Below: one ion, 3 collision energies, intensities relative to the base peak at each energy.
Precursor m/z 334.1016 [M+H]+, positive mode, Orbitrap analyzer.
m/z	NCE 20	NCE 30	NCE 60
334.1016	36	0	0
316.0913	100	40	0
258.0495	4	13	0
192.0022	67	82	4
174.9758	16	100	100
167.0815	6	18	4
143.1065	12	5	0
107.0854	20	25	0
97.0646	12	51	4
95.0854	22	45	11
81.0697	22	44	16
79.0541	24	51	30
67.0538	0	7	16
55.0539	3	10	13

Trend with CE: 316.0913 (C15H17ClF2NO2+) dominant early, 174.9758 (C7H2ClF2O+) dominant late.
What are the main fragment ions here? 316.0913 C15H17ClF2NO2+; 258.0495 C12H11ClF2NO+; 192.0022 C7H5ClF2NO+; 174.9758 C7H2ClF2O+; 143.1065 C8H15O2+; 107.0854 C8H11+; 97.0646 C6H9O+; 95.0854 C7H11+. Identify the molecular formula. C15H18ClF2NO3. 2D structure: O=C(NC(CCO)C1CCOCC1)c1cc(F)c(F)cc1Cl.
